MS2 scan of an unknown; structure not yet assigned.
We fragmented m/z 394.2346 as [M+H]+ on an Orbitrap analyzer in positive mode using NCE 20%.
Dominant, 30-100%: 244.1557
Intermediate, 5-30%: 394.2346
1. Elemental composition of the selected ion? C21H28N7O+
2. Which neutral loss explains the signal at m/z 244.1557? C8H10N2O
3. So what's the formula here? C21H27N7O
4. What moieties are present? piperidine, pyrazole, pyrimidine
5. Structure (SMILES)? Cc1nc(N2CCC(COc3cc(C4CCC4)ncn3)CC2)c2cnn(C)c2n1
